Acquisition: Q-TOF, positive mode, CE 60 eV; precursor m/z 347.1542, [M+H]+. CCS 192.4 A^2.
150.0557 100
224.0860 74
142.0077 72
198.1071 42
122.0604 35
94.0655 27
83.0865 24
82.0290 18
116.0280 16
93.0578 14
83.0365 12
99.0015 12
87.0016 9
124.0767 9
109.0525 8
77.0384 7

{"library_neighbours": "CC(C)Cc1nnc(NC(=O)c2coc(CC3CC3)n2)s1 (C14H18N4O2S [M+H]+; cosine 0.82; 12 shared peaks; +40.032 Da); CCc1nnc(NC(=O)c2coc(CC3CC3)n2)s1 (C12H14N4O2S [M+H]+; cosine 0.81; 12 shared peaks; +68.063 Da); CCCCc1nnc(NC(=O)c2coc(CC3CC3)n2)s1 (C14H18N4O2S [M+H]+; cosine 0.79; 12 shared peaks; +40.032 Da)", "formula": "C17H22N4O2S", "precursor_ion": "C17H23N4O2S+", "fragments": "224.0860 C10H14N3OS+, 198.1071 C9H16N3S+, 150.0557 C8H8NO2+, 142.0077 C4H4N3OS+, 122.0604 C7H8NO+, 94.0655 C6H8N+, 83.0865 C6H11+, 82.0290 C4H4NO+", "groups": "amide", "smiles": "O=C(Nc1nnc(CC2CCCCC2)s1)c1coc(CC2CC2)n1"}
